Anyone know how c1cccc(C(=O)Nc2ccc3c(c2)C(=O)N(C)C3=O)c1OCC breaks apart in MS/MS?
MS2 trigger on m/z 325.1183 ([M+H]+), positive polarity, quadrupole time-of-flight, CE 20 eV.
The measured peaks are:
149.060 100
121.066 33
325.120 17
121.029 8
297.087 7
131.050 4
Collision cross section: 180.7
